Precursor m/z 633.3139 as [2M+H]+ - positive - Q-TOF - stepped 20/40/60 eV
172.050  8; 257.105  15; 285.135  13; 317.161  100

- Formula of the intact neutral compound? C16H20N4O3
- Major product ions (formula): 317.161 C16H21N4O3+, 285.135 C15H17N4O2+, 257.105 C13H13N4O2+, 172.050 C9H6N3O+
- What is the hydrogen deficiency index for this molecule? 9
- Please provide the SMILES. COCCC1COCCN1C(=O)c1ccnc(-c2ncc[nH]2)c1
- Name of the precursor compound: 4-[2-(1H-imidazol-2-yl)pyridine-4-carbonyl]-3-(2-methoxyethyl)morpholine
